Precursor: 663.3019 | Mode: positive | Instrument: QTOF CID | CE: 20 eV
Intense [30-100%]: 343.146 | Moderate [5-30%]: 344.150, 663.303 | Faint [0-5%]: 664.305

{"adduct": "[2M+Na]+", "neutral_mass": "320.1558", "formula": "C17H24N2O2S"}
